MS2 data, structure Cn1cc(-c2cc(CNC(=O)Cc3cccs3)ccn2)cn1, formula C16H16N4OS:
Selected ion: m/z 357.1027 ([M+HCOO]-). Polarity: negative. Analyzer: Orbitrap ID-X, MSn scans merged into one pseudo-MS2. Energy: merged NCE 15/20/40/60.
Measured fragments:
311.097[24] <C16H15N4OS->
213.078[16] <C11H9N4O->
97.012[30] <C5H5S->
96.004[7] <C5H4S->
44.998[100]
